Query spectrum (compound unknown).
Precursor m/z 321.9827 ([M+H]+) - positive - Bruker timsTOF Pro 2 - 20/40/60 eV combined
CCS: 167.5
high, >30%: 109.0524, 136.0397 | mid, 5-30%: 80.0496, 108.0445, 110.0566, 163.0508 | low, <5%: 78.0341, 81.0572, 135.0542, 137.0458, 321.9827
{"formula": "C12H8BrN3O3", "smiles": "Cn1ccc(-c2nc(-c3ccc(Br)o3)no2)cc1=O"}
